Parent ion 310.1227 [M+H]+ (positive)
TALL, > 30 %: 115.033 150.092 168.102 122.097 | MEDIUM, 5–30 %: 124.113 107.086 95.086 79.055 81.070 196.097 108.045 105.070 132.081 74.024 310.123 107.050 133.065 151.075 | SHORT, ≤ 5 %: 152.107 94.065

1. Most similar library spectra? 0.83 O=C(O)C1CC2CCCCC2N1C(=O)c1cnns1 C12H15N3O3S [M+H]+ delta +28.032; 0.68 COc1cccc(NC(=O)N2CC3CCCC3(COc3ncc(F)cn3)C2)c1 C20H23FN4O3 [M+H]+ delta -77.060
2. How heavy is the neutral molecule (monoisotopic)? 309.1147
3. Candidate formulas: C14H19N3O3S (+2.3 ppm), C12H21FNO5P (+4.2 ppm), C15H12FN7 (+5.2 ppm), C8H20N7O2PS (+5.6 ppm), C11H17F2N3O5 (+5.8 ppm); 36 CHNOPSFCl formulas within 10 ppm
4. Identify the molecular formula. C14H19N3O3S
5. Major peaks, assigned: 168.102 C9H14NO2+; 150.092 C9H12NO+; 124.113 C8H14N+; 122.097 C8H12N+; 115.033 C4H7N2S+; 107.086 C8H11+; 95.086 C7H11+; 79.055 C6H7+
6. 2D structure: CCc1nnsc1C(=O)N1C(C(=O)O)CC2CCCCC21
7. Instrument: Bruker timsTOF Pro 2
8. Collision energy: 40 eV
9. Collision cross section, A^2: 170.2
